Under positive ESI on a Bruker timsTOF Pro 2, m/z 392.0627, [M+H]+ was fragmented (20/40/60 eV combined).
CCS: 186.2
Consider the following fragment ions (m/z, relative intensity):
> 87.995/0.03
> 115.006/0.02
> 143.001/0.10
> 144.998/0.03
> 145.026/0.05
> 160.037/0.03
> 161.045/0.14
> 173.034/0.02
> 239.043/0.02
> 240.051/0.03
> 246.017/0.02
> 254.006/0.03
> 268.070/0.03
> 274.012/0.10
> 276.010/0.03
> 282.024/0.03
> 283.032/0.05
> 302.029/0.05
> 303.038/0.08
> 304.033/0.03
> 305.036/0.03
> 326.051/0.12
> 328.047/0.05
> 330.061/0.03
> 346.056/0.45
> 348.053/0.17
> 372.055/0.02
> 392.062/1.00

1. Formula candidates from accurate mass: C17H17Cl2F2NO3 (+0.2 ppm), C15H13ClF3N3O4 (+1.9 ppm), C7H18Cl2F3N7O2S (-4.5 ppm), C11H20ClFN3O5PS (+5.2 ppm), C12H11F2N5O8 (-5.5 ppm); 190 CHNOPSFCl formulas within 10 ppm
2. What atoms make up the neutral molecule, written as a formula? C15H13ClF3N3O4
3. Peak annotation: 346.056 C14H12ClF3N3O2+; 326.051 C14H11ClF2N3O2+; 143.001 C5H4ClN2O+
4. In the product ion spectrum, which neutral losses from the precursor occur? CH2O2 (formic acid (or H2O + CO)) to 346.056
5. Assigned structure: CC(O)(CNc1cnn(-c2cccc(C(F)(F)F)c2)c(=O)c1Cl)C(=O)O
